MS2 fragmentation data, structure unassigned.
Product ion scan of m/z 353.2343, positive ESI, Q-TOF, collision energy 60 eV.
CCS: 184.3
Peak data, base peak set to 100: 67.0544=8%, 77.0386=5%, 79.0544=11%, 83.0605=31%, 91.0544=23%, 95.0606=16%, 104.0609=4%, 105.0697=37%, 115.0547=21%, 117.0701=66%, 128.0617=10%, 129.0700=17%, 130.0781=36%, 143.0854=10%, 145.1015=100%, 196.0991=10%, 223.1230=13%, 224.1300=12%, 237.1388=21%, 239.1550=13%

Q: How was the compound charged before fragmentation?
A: [M+H]+
Q: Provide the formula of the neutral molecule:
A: C21H28N4O
Q: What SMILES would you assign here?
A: CN1C(=O)CCC(NCc2ccc3c(c2)CCCC3)C1c1nccn1C
